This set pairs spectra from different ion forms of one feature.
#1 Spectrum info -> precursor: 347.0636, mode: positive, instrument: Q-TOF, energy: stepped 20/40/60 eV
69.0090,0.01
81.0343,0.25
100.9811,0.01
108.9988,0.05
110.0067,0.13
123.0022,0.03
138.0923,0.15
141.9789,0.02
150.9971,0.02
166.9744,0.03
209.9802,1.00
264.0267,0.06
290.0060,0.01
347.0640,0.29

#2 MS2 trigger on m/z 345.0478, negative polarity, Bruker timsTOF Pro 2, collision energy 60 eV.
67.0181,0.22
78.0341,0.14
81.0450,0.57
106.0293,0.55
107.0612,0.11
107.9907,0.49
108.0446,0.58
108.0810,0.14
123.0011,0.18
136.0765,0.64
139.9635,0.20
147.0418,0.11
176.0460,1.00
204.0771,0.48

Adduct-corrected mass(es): 346.0563 from 347.0636 as [M+H]+; 346.0551 from 345.0478 as [M-H]-.
FORMULA	C15H14N4O2S2
FRAGMENTS	from the [M-H]- precursor, 136.0765 C8H10NO-, 108.0446 C6H6NO-, 106.0293 C6H4NO-, 81.0450 C4H5N2-, 67.0181 C4H3O-
SMILES	O=C(Nc1nnc(-c2ccsc2)s1)N(Cc1ccoc1)C1CC1
NAME	1-cyclopropyl-1-[(furan-3-yl)methyl]-3-[5-(thiophen-3-yl)-1,3,4-thiadiazol-2-yl]urea
